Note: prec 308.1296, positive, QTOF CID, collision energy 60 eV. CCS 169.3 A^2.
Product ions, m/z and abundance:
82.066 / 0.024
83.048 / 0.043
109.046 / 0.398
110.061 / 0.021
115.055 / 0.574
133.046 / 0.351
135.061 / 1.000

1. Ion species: [M+H]+
2. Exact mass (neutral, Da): 307.1220
3. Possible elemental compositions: C16H18FNO4 (+1.1 ppm), C14H23F2NS2 (-5.5 ppm), C14H26ClNS2 (+9.1 ppm); 36 CHNOPSFCl formulas within 10 ppm
4. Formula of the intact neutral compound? C16H18FNO4
5. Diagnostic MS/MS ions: 109.046 = fluorobenzyl
6. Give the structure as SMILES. C1CN(C(=O)C2CCc3cc(F)ccc32)CCC1(O)C(=O)O
7. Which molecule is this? 1-(5-fluoro-2,3-dihydro-1H-indene-1-carbonyl)-4-hydroxypiperidine-4-carboxylic acid
